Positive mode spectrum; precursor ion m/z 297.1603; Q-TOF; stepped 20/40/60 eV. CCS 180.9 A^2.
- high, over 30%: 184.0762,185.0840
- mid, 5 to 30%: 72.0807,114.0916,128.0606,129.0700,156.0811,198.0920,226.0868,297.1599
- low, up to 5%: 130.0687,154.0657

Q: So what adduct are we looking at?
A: [M+H]+
Q: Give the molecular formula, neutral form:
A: C18H20N2O2
Q: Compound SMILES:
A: O=C(COc1ccc(Nc2ccccc2)cc1)N1CCCC1
Q: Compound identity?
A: 2-[4-(phenylamino)phenoxy]-1-(pyrrolidin-1-yl)ethan-1-one
